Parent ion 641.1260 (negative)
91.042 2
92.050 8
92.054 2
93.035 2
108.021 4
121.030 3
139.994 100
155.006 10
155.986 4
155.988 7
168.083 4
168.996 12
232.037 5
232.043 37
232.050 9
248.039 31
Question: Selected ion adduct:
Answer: [2M-H]-
Question: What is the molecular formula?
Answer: C15H15NO5S
Question: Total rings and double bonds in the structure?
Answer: 9
Question: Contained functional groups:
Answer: carboxylic acid, aniline nitrogen, sulfonamide, benzene ring
Question: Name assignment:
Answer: 2-ethoxy-5-(phenylsulfamoyl)benzoic acid
Question: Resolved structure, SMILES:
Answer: CCOc1ccc(S(=O)(=O)Nc2ccccc2)cc1C(=O)O
Question: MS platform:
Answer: Bruker timsTOF Pro 2
Question: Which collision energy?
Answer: 60 eV
Question: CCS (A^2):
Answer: 233.1
